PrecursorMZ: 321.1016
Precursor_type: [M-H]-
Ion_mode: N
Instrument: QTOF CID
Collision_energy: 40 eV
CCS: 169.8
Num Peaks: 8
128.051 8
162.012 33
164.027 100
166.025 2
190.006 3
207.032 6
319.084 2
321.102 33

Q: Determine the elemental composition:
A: C16H19ClN2O3
Q: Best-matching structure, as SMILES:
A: O=C(Cc1c[nH]c2ccc(Cl)cc12)NC1(CO)CCOCC1
